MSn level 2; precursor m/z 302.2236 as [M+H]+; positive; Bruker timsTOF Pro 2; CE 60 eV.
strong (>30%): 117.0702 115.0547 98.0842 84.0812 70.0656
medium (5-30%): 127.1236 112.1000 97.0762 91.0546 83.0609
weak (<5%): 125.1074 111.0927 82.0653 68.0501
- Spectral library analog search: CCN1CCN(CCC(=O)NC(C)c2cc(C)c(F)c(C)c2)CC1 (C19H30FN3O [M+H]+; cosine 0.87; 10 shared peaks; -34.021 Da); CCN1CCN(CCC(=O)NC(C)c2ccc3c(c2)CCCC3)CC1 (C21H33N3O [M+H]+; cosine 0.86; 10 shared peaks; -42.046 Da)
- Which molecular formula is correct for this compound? C18H27N3O
- Structure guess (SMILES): CCN1CCN(CCC(=O)NC2CCc3ccccc32)CC1
